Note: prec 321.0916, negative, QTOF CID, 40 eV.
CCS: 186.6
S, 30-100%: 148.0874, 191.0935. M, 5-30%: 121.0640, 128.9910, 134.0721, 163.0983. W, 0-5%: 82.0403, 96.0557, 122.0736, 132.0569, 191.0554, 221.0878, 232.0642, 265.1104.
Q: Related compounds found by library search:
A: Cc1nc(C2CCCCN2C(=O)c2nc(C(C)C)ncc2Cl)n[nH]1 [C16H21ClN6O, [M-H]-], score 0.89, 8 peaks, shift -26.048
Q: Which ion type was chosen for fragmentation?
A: [M-H]-
Q: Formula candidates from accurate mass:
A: C10H16ClF5N4 (+1.6 ppm), C15H16ClFN4O (-2.5 ppm), C15H18F4OS (-8.0 ppm), C11H20ClN4O3P (+8.4 ppm); 69 CHNOPSFCl formulas within 10 ppm
Q: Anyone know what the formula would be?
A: C15H16ClFN4O
Q: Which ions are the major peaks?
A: 191.0935 C9H11N4O-, 163.0983 C8H11N4-, 148.0874 C8H10N3-, 134.0721 C7H8N3-, 128.9910 C6H3ClF-
Q: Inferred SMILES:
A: c1(F)c(Cl)cccc1C(=O)N1CCCCC1c1n[nH]c(C)n1
Q: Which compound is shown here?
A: 1-(3-chloro-2-fluorobenzoyl)-2-(5-methyl-1H-1,2,4-triazol-3-yl)piperidine
